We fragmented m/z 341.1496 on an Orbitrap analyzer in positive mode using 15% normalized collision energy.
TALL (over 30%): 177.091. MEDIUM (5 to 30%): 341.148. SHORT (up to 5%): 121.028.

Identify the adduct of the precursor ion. [M+H]+. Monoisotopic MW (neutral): 340.1423. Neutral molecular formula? C19H20N2O4. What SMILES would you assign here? CCCCOc1ccc(C(=O)NCc2cc(-c3ccco3)on2)cc1.
